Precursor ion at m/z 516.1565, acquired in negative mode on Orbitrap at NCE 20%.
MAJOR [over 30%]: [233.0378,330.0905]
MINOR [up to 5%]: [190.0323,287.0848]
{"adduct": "[M-H]-", "candidate_formulas": "C23H27N5O7S (+1.3 ppm), C15H23F4N9O7 (-3.6 ppm), C15H29ClF5N7O3S (-4.5 ppm), C17H29ClF5N3O7 (+4.6 ppm), C35H23N3S (+4.8 ppm); 203 CHNOPSFCl formulas within 5 ppm", "formula": "C23H27N5O7S", "class": "Amino acids, peptides, and analogues", "smiles": "O=C(NC1C(=O)N2C1SC(C)(C)C2C(=O)O)C(NC(=O)N1CCN(CC)C(=O)C1=O)c1ccccc1", "name": "piperacillin"}
